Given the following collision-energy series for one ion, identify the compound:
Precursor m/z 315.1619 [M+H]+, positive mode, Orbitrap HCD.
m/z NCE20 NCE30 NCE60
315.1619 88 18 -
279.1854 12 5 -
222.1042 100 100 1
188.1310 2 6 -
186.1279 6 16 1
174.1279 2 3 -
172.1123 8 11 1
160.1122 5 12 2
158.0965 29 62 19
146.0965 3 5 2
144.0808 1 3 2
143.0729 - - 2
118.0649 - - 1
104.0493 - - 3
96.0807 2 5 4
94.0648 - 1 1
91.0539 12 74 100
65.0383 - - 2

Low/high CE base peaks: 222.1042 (C13H17ClN+) / 91.0539 (C7H7+).
Q: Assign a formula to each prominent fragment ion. 279.1854 C19H23N2+; 222.1042 C13H17ClN+; 186.1279 C13H16N+; 172.1123 C12H14N+; 160.1122 C11H14N+; 158.0965 C11H12N+; 91.0539 C7H7+
Neutral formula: C19H23ClN2
What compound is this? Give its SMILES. N(CC1(Cl)CCN(Cc2ccccc2)CC1)c1ccccc1
